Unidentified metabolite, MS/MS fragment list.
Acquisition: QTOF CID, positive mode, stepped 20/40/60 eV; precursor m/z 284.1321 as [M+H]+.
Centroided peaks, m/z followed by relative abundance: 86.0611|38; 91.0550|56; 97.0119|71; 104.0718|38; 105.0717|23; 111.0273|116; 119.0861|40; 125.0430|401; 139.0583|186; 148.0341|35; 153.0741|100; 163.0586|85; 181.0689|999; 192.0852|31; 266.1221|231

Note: [M+H]+ assumed; M = 284.1321 - 1.0073 = 283.1248 Da.
Candidates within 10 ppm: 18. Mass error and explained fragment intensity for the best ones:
C14H21NO3S +2.2 ppm, 99%
C8H22N5O2PS +5.8 ppm, 95%
C7H18FN7O2S +7.6 ppm, 98%
The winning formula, C14H21NO3S, shows a +2.2 ppm deviation and RDBE 5.
Explained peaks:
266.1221 C14H20NO2S+, loss of water (H2O)
181.0689 C10H13OS+, loss of C4H9NO2
163.0586 C10H11S+, loss of C4H11NO3
153.0741 C9H13S+, loss of C5H9NO3
139.0583 C8H11S+, loss of C6H11NO3
125.0430 C7H9S+, loss of C7H13NO3
111.0273 C6H7S+, loss of C8H15NO3
Structural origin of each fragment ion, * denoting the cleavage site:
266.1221 *C(=O)C(C)CNC(=O)CCCc1cc(C)sc1C
181.0689 *C(=O)CCCc1cc(C)sc1C
153.0741 *CCCc1cc(C)sc1C
139.0583 *CCc1cc(C)sc1C
The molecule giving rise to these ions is Cc1cc(CCCC(=O)NCC(C)C(=O)O)c(C)s1 (C14H21NO3S).
